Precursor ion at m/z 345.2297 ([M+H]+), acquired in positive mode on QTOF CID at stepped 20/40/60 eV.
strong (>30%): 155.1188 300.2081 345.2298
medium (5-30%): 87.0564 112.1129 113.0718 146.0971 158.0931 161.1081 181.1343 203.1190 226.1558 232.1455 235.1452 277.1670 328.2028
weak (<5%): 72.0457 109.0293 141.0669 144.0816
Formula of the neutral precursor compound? C19H28N4O2. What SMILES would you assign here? NC(=O)CN(CC(=O)NCCN1CCc2ccccc21)C1CCCC1. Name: 2-[(carbamoylmethyl)(cyclopentyl)amino]-N-[2-(2,3-dihydro-1H-indol-1-yl)ethyl]acetamide.
